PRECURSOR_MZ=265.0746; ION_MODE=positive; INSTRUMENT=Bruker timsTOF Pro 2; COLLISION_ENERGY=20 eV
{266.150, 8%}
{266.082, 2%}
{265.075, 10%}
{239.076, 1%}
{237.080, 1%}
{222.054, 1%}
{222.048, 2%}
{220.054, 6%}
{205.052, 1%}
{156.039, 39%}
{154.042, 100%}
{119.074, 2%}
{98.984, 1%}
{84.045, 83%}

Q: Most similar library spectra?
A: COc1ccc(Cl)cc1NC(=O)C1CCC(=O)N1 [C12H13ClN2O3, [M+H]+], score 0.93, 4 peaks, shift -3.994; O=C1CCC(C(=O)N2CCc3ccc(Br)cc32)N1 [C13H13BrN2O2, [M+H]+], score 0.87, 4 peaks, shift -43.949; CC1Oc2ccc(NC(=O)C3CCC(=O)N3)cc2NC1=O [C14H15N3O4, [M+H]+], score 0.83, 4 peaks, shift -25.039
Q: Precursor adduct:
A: [M+H-CH3OH]+
Q: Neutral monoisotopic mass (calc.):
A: 296.0928
Q: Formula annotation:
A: C14H17ClN2O3
Q: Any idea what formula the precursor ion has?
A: C13H14ClN2O2+
Q: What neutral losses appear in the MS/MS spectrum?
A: CH3NO (formamide (or NH3 + CO)) to 220.054
Q: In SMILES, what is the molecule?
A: COC(CNC(=O)C1CCC(=O)N1)c1cccc(Cl)c1
